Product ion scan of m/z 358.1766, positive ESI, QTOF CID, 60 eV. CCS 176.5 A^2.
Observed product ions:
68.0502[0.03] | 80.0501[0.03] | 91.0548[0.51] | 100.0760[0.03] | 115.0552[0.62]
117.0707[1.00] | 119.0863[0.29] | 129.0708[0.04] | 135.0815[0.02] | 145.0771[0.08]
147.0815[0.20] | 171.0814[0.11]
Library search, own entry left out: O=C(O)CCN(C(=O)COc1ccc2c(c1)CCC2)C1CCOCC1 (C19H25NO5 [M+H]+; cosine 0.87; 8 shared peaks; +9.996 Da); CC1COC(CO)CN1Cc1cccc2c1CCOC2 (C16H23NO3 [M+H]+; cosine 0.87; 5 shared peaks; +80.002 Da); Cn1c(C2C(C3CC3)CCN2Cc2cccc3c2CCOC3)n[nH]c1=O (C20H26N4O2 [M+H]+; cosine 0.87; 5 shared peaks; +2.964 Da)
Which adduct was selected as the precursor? [M+H]+
State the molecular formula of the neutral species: C19H23N3O4
Fragment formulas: 147.0815 C10H11O+, 129.0708 C10H9+, 119.0863 C9H11+, 117.0707 C9H9+, 115.0552 C9H7+, 100.0760 C5H10NO+, 91.0548 C7H7+
SMILES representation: c1cc2c(cc1OCC(=O)N1CC(OC)CC1c1nnc(C)o1)CCC2
